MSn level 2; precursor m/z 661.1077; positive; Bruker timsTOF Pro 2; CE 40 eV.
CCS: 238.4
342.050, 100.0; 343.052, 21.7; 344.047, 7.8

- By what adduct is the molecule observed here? [2M+Na]+
- State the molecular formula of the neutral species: C12H12F3N3O2S
